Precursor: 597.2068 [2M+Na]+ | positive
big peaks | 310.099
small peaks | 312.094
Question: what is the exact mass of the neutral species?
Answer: 287.1092
Question: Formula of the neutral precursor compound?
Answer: C15H17N3OS
Question: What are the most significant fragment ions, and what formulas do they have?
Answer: 310.099 C15H17N3NaOS+
Question: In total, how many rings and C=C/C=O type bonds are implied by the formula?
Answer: 9
Question: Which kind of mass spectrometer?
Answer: Bruker timsTOF Pro 2
Question: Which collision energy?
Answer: 20 eV
Question: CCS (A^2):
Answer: 250.0
